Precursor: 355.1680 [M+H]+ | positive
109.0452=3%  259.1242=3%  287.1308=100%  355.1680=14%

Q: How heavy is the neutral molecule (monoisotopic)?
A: 354.1604
Q: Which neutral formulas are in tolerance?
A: C12H24ClF5N4 (-0.7 ppm), C18H19FN6O (+0.8 ppm), C15H20F2N6O2 (-2.4 ppm), C17H26F4OS (-9.4 ppm); 62 CHNOPSFCl formulas within 10 ppm
Q: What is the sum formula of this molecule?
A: C18H19FN6O
Q: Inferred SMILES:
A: O=C(c1cn(Cc2cccc(F)c2)nn1)N1CCCC1Cn1ccnc1
Q: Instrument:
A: Bruker timsTOF Pro 2
Q: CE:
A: 20 eV
Q: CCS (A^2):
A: 186.6
